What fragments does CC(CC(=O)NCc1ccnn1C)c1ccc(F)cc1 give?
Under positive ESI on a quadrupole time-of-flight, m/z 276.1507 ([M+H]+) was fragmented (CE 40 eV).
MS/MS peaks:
+++ (> 30 %):
95.0611
++ (5–30 %):
83.0610 [C4H7N2+]; 123.0608 [C8H8F+]
+ (≤ 5 %):
103.0549; 110.0719
CCS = 160.2
